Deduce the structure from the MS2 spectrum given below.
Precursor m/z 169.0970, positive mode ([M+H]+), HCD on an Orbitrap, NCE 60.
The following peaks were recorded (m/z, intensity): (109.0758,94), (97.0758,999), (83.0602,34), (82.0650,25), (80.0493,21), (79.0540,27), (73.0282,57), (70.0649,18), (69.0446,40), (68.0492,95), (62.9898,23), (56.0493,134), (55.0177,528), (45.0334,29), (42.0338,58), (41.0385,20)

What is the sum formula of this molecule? C8H12N2O2
Q: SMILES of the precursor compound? c1(C)cc(C)n(CCC(=O)O)n1
